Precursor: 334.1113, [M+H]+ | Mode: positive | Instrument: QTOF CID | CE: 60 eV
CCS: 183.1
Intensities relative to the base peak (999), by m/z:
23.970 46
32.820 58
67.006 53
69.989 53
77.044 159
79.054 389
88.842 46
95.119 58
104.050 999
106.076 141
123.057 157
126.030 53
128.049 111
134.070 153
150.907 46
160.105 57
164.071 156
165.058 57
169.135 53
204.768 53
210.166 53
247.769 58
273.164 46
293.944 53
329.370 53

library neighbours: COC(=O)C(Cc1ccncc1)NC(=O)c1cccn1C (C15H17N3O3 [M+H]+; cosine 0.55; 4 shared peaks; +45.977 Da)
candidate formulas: C17H19NO4S (+1.6 ppm), C12H20ClN5O2S (+4.2 ppm), C18H20FNS2 (+5.7 ppm), C13H19NO9 (-5.9 ppm), C17H20ClN3S (-7.9 ppm); 68 CHNOPSFCl formulas within 10 ppm
formula: C17H19NO4S
smiles: COC(=O)c1ccc(C)c(NS(=O)(=O)c2ccc(C)cc2C)c1
